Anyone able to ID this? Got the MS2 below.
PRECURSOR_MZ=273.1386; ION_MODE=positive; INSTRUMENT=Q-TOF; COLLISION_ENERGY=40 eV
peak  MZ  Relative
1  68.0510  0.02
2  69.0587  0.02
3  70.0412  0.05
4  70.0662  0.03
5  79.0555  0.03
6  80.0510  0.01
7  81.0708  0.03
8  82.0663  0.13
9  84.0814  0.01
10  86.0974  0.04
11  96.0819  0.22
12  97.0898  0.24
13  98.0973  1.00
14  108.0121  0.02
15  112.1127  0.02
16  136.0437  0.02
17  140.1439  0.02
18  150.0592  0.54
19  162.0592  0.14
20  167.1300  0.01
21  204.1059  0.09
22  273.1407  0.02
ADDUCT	[M+H]+
FORMULA	C11H20N4O2S
SMILES	c1ncn(CC2CCCN(S(=O)(=O)CCC)C2)n1
NAME	1-(propane-1-sulfonyl)-3-[(1H-1,2,4-triazol-1-yl)methyl]piperidine
